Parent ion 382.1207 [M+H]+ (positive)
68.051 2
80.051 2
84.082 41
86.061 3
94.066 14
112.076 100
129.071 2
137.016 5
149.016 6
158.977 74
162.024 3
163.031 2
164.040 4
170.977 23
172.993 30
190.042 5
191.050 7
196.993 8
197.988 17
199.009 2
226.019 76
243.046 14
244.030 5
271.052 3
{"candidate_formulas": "C11H25ClFN3O6S (-0.6 ppm), C17H21Cl2N5O (+2.9 ppm), C12H23F3NO7P (-7.9 ppm), C9H17F5N7O2P (+8.6 ppm), C17H18ClF2N5O (-8.8 ppm); 135 CHNOPSFCl formulas within 10 ppm", "formula": "C17H21Cl2N5O", "name": "N-({1-[2-(2,5-dichlorophenyl)ethyl]-1H-1,2,3-triazol-4-yl}methyl)piperidine-4-carboxamide", "smiles": "O=C(NCc1cn(CCc2cc(Cl)ccc2Cl)nn1)C1CCNCC1", "instrument": "Bruker timsTOF Pro 2", "collision_energy": "40 eV", "ccs": "182.6"}
